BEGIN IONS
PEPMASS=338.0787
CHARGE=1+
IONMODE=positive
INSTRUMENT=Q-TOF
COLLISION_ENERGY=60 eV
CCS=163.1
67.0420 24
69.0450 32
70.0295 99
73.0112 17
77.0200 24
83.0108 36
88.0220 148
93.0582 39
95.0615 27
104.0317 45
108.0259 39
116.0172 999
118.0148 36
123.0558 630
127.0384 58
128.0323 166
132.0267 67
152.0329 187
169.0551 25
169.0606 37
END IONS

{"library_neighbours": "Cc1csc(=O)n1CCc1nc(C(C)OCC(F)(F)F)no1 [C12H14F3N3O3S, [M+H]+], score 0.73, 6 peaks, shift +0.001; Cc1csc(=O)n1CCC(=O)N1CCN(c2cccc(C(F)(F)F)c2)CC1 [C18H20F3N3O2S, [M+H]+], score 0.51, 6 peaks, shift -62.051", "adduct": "[M+H]+", "formula": "C12H14F3N3O3S", "fragments": "123.0558 C6H7N2O+; 88.0220 C3H6NS+; 83.0108 C2H2F3+", "groups": "thiazole, trifluoromethyl", "smiles": "o1nc(CCOCC(F)(F)F)nc1CCn1c(C)csc1=O"}
